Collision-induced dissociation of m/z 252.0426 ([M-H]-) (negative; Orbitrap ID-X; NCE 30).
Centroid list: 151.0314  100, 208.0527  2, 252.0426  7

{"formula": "C12H12ClNO3", "smiles": "C(=O)(O)C1CC(=O)N(C)C1c1cccc(Cl)c1"}
